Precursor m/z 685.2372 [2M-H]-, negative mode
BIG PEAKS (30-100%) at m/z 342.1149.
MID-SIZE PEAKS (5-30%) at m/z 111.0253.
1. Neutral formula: C19H18FNO4
2. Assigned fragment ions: 342.1149 C19H17FNO4-; 111.0253 C6H4FO-
3. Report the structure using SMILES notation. O=C(O)c1cccc(C(=O)N2CCC(Oc3ccc(F)cc3)CC2)c1
4. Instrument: Bruker timsTOF Pro 2
5. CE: 20/40/60 eV combined
6. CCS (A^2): 266.6
